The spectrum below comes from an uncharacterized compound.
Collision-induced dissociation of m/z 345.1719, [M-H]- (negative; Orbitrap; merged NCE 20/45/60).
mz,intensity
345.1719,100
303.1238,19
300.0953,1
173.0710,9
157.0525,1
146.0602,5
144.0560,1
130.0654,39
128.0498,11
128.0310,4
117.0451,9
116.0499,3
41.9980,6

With [M-H]- as the ion type, we get M = 345.1719 + 1.0073 = 346.1792.
23 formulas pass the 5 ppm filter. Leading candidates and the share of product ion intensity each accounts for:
C21H22N4O -0.5 ppm, 95%
C11H20F2N10O +0.6 ppm, 81%
C13H24ClFN8 -1.4 ppm, 73%
C18H23FN4O2 -3.8 ppm, 77%
Most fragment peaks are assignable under C21H22N4O, so it is kept (-0.5 ppm, RDBE 13).
MS2 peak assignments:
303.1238 C18H15N4O-, loss of propene (C3H6)
173.0710 C10H9N2O-, loss of C11H12N2
130.0654 C9H8N-, loss of C12H13N3O
128.0498 C9H6N-, loss of C12H15N3O
117.0451 C7H5N2-, loss of C14H16N2O
41.9980 CNO-, loss of C20H21N3; cyanate
Substructure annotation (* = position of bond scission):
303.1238 *n1cnc2cc(CNC(=O)Cc3c[nH]c4ccccc34)ccc21
173.0710 *NC(=O)Cc1c[nH]c2ccccc12
130.0654 *Cc1c[nH]c2ccccc12
128.0498 *Cc1c[nH]c2ccccc12
Structure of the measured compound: 2-(1H-INDOL-3-YL)-N-{[1-(PROPAN-2-YL)-1H-1,3-BENZODIAZOL-5-YL]METHYL}ACETAMIDE, C21H22N4O, CC(C)n1cnc2cc(CNC(=O)Cc3c[nH]c4ccccc34)ccc21.
